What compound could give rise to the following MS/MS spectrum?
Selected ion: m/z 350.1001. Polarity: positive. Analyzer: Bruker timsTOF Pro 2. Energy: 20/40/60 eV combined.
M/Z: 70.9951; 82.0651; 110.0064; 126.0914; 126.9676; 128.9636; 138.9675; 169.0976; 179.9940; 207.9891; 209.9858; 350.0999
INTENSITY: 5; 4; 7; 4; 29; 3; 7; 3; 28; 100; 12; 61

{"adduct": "[M+H]+", "formula": "C16H19N3O2S2", "smiles": "Cc1nc(-c2cccs2)sc1C(=O)N1CCC(CC(N)=O)CC1", "name": "2-{1-[4-methyl-2-(thiophen-2-yl)-1,3-thiazole-5-carbonyl]piperidin-4-yl}acetamide"}
